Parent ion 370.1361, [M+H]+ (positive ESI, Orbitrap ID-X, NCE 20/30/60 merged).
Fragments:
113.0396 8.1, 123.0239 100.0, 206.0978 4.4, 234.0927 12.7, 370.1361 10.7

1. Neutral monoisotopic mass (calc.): 369.1289
2. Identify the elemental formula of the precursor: C20H18F2N3O2+
3. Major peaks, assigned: 206.0978 C12H13FNO+; 123.0239 C7H4FO+
4. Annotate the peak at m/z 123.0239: C7H4FO+
5. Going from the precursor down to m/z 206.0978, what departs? C8H5FN2O
6. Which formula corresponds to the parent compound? C20H17F2N3O2
7. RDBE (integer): 13
8. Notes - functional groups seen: amide, benzene ring, piperidine, aryl fluoride
9. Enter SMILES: O=C(c1ccc(F)cc1)N1CCCC(c2nc(-c3ccc(F)cc3)no2)C1
10. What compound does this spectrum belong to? (R)-ADX-47273
